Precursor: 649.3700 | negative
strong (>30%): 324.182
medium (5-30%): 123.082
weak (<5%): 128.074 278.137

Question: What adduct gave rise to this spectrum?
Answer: [2M-H]-
Question: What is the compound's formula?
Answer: C17H27NO5
Question: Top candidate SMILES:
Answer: CCOC(=O)C1CCN(C(=O)CC2(CC(=O)O)CCCC2)CC1
Question: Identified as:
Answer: 2-(1-{2-[4-(ethoxycarbonyl)piperidin-1-yl]-2-oxoethyl}cyclopentyl)acetic acid
Question: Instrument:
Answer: Bruker timsTOF Pro 2
Question: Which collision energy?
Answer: stepped 20/40/60 eV
Question: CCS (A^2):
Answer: 253.0
